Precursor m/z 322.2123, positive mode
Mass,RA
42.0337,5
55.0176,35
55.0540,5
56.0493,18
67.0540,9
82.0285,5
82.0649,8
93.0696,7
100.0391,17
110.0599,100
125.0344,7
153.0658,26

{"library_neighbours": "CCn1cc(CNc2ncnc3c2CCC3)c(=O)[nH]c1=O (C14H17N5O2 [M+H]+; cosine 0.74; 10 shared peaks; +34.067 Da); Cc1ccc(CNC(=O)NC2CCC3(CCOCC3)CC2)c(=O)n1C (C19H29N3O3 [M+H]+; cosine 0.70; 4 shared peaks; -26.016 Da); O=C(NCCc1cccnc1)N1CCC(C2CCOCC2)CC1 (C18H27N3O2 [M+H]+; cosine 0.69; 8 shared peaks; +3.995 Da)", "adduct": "[M+H]+", "formula": "C17H27N3O3", "fragments": "153.0658 C7H9N2O2+, 110.0599 C6H8NO+, 55.0176 C3H3O+", "rdbe": "6", "smiles": "CCn1cc(CNC(=O)CCCC2CCCCC2)c(=O)[nH]c1=O", "instrument": "Orbitrap ID-X", "collision_energy": "60% (normalized)"}
